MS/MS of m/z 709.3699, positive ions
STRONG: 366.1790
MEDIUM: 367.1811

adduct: [2M+Na]+
formula: C19H25N3O3
fragments: 366.1790 C19H25N3NaO3+
rdbe: 9
instrument: Bruker timsTOF Pro 2
collision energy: 40 eV
ccs: 267.3
